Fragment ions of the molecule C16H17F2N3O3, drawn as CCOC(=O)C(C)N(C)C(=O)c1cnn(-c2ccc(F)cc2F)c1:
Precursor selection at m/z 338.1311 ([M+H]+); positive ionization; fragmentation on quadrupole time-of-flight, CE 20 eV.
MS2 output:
peak_mz,height
207.0371,100
264.0948,9
292.0889,12
338.1296,3
Collision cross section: 177.5
